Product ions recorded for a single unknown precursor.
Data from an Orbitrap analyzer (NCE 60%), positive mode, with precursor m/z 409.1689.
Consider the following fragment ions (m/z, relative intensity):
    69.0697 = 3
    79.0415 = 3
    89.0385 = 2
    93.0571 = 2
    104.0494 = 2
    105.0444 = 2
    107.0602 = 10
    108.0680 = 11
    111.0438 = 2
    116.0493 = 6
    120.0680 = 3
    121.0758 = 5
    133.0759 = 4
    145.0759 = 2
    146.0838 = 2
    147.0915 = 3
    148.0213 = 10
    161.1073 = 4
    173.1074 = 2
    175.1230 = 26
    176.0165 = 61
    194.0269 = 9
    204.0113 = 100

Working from [M+H]+: M = 409.1689 - 1.0073 = 408.1616 Da.
Elemental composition C22H24N4O2S (-0.9 ppm, RDBE 13), picked from 75 formulas within 5 ppm.
Sub-formulas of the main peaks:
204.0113 C10H6NO2S+, loss of C12H19N3
176.0165 C9H6NOS+, loss of C13H19N3O
175.1230 C11H15N2+, loss of C11H10N2O2S
148.0213 C8H6NS+, loss of C14H19N3O2
116.0493 C8H6N+, loss of C14H19N3O2S
108.0680 C6H8N2+, loss of C16H17N2O2S
107.0602 C6H7N2+, loss of C16H18N2O2S
It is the C22H24N4O2S compound drawn as CN(CC1CCN(c2ccncc2)CC1)C(=O)c1cccc(Oc2nccs2)c1.
